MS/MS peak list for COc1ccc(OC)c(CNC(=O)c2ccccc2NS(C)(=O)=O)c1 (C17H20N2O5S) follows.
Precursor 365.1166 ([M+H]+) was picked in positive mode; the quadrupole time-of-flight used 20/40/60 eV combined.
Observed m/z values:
strong (>30%): 121.0655 151.0764
medium (5-30%): 77.0392 91.0548 123.0810 198.0228
weak (<5%): 78.0466 106.0416 119.0391 166.0872
